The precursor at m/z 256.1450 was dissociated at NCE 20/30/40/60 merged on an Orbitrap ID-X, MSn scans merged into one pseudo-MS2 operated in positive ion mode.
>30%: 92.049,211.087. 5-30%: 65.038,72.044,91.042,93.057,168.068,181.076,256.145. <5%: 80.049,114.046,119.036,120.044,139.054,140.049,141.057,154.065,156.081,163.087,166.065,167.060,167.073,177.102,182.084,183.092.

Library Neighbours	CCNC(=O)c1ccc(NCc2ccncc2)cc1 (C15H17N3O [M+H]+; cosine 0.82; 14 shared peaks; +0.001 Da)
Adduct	[M+H]+
Candidate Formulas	C7H19ClFN7 (+1.1 ppm), C15H17N3O (+2.2 ppm), C12H18FN3O2 (-2.3 ppm), C13H22NO2P (-4.3 ppm), C14H22ClNO (-5.0 ppm); 6 CHNOPSFCl formulas within 5 ppm
Formula	C15H17N3O
Precursor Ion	C15H18N3O+
Fragments	211.087 C13H11N2O+, 93.057 C6H7N+, 92.049 C6H6N+, 91.042 C6H5N+, 72.044 C3H6NO+
Groups	amide; aniline nitrogen; benzene ring; pyridine
Smiles	CN(C)C(=O)c1ccc(NCc2ccncc2)cc1
